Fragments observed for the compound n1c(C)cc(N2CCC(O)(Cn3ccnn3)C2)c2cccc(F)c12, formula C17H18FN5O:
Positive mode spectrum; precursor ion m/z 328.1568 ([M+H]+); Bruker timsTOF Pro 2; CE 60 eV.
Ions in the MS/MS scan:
>30%: 161.0635 [C10H8FN+]; 162.0712 [C10H9FN+]; 169.0765 [C11H9N2+]; 175.0796; 189.0833 [C11H10FN2+]; 201.0828 [C12H10FN2+]; 243.1301 [C15H16FN2+]
5-30%: 187.0672 [C11H8FN2+]; 188.0749 [C11H9FN2+]; 203.0988 [C12H12FN2+]; 215.0985 [C13H12FN2+]; 259.1242 [C15H16FN2O+]
CCS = 174.1
